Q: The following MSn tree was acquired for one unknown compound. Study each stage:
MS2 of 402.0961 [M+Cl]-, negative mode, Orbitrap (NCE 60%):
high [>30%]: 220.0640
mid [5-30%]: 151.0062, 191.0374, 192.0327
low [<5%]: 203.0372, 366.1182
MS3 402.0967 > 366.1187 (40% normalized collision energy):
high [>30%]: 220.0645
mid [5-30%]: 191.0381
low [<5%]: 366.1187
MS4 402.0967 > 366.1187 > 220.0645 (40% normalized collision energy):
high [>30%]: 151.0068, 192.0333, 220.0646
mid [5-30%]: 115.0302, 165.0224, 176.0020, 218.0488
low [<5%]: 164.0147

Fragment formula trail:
C18H20Cl2F2N3O- -(ClH)-> C18H19ClF2N3O- -(C7H8F2O)-> C11H11ClN3-
1. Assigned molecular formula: C18H20ClF2N3O
2. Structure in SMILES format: O=C(C1CCC(F)(F)CC1)N1CCCC1c1nc2ccc(Cl)cc2[nH]1
